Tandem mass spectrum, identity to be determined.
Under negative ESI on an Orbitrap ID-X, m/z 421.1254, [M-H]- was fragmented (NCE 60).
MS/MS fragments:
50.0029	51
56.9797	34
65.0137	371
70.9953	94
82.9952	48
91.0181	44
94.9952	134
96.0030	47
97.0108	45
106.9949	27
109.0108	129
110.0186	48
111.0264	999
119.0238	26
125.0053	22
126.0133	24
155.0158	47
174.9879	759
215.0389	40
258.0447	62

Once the [M-H]- adduct is accounted for, M = 421.1254 + 1.0073 = 422.1327 Da.
At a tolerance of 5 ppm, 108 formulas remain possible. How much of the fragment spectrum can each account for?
C14H27N6O3PS2 +0.7 ppm, 100%
C13H20F6N6OS +0.8 ppm, 100%
C20H26N2O4S2 -1.7 ppm, 100%
C13H23FN8O3S2 +1.9 ppm, 100%
Tie-break: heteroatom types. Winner C20H26N2O4S2 (-1.7 ppm, RDBE 9); runner-up C14H27N6O3PS2 needs more element kinds.
Assigned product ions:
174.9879 C6H7O2S2-, loss of C14H18N2O2
111.0264 C6H7S-, loss of C14H18N2O4S
109.0108 C6H5S-, loss of C14H20N2O4S
94.9952 C5H3S-, loss of C15H22N2O4S
50.0029 C3N-, loss of C17H25NO4S2
Likely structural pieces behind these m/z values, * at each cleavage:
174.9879 *S(=O)(=O)c1ccc(CC)s1
111.0264 *c1ccc(CC)s1
109.0108 *c1ccc(CC)s1
94.9952 *Cc1ccc(*)s1
Everything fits CCCN1C(=O)C(C)(C)COc2ccc(NS(=O)(=O)c3ccc(CC)s3)cc21, a C20H26N2O4S2 molecule.
